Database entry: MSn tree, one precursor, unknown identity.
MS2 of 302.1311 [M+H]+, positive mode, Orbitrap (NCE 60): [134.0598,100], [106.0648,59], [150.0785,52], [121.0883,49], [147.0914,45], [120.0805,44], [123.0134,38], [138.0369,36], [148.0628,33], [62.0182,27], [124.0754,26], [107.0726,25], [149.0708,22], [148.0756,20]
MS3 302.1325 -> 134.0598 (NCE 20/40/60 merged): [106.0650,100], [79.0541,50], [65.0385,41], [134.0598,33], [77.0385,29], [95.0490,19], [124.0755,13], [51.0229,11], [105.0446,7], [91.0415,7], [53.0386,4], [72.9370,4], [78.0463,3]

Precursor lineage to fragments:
C16H20N3OS+ -(C8H12N2S)-> C8H8NO+
1. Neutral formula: C16H19N3OS
2. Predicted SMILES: CCc1ccc(C=NNC(=O)c2cccc(N(C)C)c2)s1
